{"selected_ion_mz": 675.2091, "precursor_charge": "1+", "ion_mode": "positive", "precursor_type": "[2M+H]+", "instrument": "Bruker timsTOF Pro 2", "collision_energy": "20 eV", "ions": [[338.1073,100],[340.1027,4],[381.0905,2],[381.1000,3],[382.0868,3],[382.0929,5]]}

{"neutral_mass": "337.0993", "formula": "C16H17ClFN3O2"}
